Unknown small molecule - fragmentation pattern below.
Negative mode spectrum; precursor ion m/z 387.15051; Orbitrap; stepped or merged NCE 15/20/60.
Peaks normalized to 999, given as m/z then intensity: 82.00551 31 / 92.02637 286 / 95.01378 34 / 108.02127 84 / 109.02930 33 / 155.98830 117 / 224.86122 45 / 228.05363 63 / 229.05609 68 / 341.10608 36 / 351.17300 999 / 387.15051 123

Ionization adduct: [M+Cl]-
Theoretical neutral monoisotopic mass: 352.1821
Give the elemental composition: C18H28N2O3S
Proposed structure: c1cc(O)cc(S(=O)(=O)N2CCCC2CCN2CCC(C)CC2)c1
